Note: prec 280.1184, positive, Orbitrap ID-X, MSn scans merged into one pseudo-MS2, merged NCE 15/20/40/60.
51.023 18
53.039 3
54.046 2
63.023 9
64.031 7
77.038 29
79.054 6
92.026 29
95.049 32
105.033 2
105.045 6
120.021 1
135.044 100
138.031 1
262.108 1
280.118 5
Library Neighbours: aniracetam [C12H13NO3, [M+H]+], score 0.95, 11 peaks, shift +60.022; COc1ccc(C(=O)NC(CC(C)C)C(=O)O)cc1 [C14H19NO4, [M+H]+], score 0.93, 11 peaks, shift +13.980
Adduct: [M+H]+
Formula: C14H17NO5
Diagnostic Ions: 135.044 = methylenedioxybenzyl or methoxybenzoyl; 105.033 = benzoyl; 77.038 = phenyl
Smiles: COc1ccccc1C(=O)N1CCOCC1CC(=O)O
